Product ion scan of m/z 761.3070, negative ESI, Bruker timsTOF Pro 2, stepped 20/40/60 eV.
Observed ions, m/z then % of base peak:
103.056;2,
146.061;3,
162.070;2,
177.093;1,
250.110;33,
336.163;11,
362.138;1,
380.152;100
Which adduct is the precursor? [2M-H]-. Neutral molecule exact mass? 381.1576. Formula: C22H23NO5. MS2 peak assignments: 380.152 C22H22NO5-, 336.163 C21H22NO3-, 250.110 C13H16NO4-. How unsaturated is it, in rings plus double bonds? 12. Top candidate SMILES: COc1cc2c(cc1OC)C(CC(=O)O)N(C(=O)C1Cc3ccccc31)CC2.
